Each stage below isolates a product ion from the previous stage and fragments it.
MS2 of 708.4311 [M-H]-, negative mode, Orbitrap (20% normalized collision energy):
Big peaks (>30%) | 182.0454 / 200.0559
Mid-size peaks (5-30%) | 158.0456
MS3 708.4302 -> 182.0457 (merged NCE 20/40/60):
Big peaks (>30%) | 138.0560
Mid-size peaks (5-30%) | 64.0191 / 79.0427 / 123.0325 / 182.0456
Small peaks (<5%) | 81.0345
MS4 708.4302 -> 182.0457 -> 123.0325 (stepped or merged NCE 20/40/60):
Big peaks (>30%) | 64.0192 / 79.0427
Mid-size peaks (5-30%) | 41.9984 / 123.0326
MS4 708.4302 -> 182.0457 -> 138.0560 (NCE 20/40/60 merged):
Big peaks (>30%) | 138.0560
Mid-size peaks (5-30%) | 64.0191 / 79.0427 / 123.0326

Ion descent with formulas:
C38H62NO11- -(C30H54O7)-> C8H8NO4- -(C2H3O2)-> C6H5NO2-
C38H62NO11- -(C30H54O7)-> C8H8NO4- -(CO2)-> C7H8NO2-
What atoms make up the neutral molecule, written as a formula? C38H63NO11. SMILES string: CC(O)(CC(=O)NCC(=O)O)CC(=O)OC1C(O)CC2(C)C3=C(CCC2C1(C)C)C1(C)CCC(C(CO)CCC(O)C(C)(C)O)C1(C)C(O)C3. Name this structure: Fasciculic acid C.
